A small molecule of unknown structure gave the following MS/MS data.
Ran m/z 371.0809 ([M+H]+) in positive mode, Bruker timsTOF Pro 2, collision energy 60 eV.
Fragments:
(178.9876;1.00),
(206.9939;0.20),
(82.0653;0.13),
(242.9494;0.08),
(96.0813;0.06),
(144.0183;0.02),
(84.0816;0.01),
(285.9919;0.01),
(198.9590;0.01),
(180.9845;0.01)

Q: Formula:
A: C14H18ClF3N2O2S
Q: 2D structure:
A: C1(CNC)CCCN(S(=O)(=O)c2ccc(C(F)(F)F)cc2Cl)C1
